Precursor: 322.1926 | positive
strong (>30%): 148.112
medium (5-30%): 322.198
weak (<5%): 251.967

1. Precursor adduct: [M+H-H2O]+
2. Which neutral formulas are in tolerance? C15H28F3N3S (+0.8 ppm), C14H27F2N3O4 (-3.2 ppm), C20H25N3O2 (+3.6 ppm), C10H23F2N9O2 (+4.7 ppm); 27 CHNOPSFCl formulas within 10 ppm
3. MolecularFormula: C20H25N3O2
4. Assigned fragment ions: 148.112 C10H14N+
5. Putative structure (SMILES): Cc1cccnc1C(NC(=O)c1ccc(CNC(C)=O)cc1)C(C)C
6. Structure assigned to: 4-(acetamidomethyl)-N-[2-methyl-1-(3-methylpyridin-2-yl)propyl]benzamide
7. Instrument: Bruker timsTOF Pro 2
8. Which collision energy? 20 eV
9. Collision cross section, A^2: 184.2
